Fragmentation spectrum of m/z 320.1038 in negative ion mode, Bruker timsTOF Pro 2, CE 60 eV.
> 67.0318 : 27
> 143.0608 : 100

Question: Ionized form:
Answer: [M-H]-
Question: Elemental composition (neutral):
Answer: C18H15N3O3
Question: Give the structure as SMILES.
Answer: n1(-c2ccc(C(=O)Nc3cccc(CC(=O)O)c3)cc2)ccnc1
